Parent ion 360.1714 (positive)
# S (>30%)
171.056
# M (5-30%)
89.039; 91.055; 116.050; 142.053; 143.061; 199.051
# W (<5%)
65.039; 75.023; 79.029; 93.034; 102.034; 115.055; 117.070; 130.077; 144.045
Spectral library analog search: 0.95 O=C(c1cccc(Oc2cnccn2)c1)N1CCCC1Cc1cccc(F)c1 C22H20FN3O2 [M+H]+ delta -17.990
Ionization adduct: [M+H]+
Candidate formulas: C22H21N3O2 (+2.1 ppm), C10H25N5O9 (-3.1 ppm), C19H25ClF3N (+3.8 ppm), C16H32Cl2FNS (+6.9 ppm), C13H28F2N3O2PS (+9.3 ppm); 66 CHNOPSFCl formulas within 10 ppm
Neutral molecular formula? C22H21N3O2
Major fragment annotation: 171.056 C10H7N2O+; 116.050 C8H6N+; 91.055 C7H7+
Name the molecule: 2-[3-(2-benzylpyrrolidine-1-carbonyl)phenoxy]pyrazine
Tentative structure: O=C(c1cccc(Oc2cnccn2)c1)N1CCCC1Cc1ccccc1
Which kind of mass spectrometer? Bruker timsTOF Pro 2
Which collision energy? 60 eV
Collision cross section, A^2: 186.3
